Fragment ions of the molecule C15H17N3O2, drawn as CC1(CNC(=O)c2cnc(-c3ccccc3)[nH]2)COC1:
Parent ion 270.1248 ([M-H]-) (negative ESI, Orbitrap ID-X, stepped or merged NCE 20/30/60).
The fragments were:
40.0188	5
143.0608	100
168.0561	2
240.1136	87
270.1242	94
